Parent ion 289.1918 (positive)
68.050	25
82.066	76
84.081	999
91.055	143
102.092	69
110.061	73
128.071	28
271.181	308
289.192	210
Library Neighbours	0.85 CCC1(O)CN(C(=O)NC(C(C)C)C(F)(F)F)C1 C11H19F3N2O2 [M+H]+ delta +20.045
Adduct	[M+H]+
Formula	C17H24N2O2
Neutral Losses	H2O (water) to 271.181
Groups	alcohol; urea; benzene ring; pyrrolidine
Smiles	c1ccc(C2CC(CNC(=O)N3CCC(C)(O)C3)C2)cc1
Instrument	Bruker timsTOF Pro 2
Collision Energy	20/40/60 eV combined
Ccs	169.3
